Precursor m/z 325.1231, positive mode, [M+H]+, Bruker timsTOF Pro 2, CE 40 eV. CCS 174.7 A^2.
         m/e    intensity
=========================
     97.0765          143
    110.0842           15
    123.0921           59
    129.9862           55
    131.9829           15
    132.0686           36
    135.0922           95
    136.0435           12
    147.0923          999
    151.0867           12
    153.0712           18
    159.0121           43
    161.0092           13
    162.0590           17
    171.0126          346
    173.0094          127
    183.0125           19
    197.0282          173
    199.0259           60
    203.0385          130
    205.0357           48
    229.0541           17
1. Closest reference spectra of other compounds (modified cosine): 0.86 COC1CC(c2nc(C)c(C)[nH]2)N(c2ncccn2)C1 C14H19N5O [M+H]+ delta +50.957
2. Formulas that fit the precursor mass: C15H18ClFN4O (+1.6 ppm), C9H19F3N2O7 (+4.3 ppm), C15H21ClN4S (-5.3 ppm); 58 CHNOPSFCl formulas within 10 ppm
3. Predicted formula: C15H18ClFN4O
4. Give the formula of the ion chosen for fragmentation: C15H19ClFN4O+
5. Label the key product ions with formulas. 197.0282 C9H7ClFN2+, 171.0126 C7H5ClFN2+, 97.0765 C5H9N2+
6. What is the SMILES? COC1CC(c2nc(C)c(C)[nH]2)N(c2ncc(Cl)cc2F)C1
7. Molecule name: 5-chloro-2-[(2S,4R)-2-(4,5-dimethyl-1H-imidazol-2-yl)-4-methoxypyrrolidin-1-yl]-3-fluoropyridine
